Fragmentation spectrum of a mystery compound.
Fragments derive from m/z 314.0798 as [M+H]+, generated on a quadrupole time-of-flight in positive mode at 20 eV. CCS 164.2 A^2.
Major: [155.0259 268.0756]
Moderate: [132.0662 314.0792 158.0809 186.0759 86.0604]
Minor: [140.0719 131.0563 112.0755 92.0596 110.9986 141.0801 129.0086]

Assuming [M+H]+, subtracting the adduct gives 314.0798 - 1.0073 = 313.0725 Da for the neutral.
Got 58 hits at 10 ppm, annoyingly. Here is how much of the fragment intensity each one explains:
C12H15N3O5S -2.3 ppm, 99%
C14H16ClNO5 +2.6 ppm, 99%
C10H9F2N7O3 -3.1 ppm, 99%
Peak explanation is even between C14H16ClNO5 and C12H15N3O5S. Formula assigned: C14H16ClNO5 (+2.6 ppm, RDBE 7).
Explaining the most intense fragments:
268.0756 C13H15ClNO3+, loss of formic acid (or H2O + CO) (CH2O2)
186.0759 C8H12NO4+, loss of C6H5ClO
158.0809 C7H12NO3+, loss of C7H5ClO2
155.0259 C8H8ClO+, loss of C6H9NO4
132.0662 C5H10NO3+, loss of C9H7ClO2
86.0604 C4H8NO+, loss of C10H9ClO4
Fragmentation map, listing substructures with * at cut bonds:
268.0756 *C1COCCN1C(=O)C(C)Oc1ccccc1Cl
186.0759 *C(C)C(=O)N1CCOCC1C(=O)O
158.0809 *OC(C)C(=O)N1CCOCC1*
155.0259 *C(C)Oc1ccccc1Cl
Assigned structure CC(Oc1ccccc1Cl)C(=O)N1CCOCC1C(=O)O; molecular formula C14H16ClNO5.
